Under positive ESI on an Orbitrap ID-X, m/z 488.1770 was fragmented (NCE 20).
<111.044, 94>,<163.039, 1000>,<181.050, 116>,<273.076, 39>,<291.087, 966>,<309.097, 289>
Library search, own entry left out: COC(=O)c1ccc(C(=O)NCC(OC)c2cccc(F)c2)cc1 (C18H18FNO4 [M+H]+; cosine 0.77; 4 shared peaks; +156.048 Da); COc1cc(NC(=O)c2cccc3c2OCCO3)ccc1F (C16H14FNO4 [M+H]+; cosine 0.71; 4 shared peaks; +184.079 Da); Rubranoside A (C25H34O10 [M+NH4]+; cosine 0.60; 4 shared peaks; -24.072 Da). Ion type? [M+NH4]+. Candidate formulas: C15H32Cl2N2O10 (-0.5 ppm), C21H26O12 (+1.6 ppm), C15H33ClFN2O7PS (+2.8 ppm), C24H32Cl2O3S (-3.7 ppm); 175 CHNOPSFCl formulas within 5 ppm. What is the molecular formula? C21H26O12. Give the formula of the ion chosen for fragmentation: C21H30NO12+. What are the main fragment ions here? 309.097 C15H17O7+; 291.087 C15H15O6+; 163.039 C9H7O3+. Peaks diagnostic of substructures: 163.039 = caffeoyl acylium. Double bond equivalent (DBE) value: 9. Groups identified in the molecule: ester; phenol; alcohol; glycoside; benzene ring. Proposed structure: O=C(C=Cc1ccc(O)c(O)c1)OC1C(O)C=CC(OC2OC(CO)C(O)C(O)C2O)C1O.
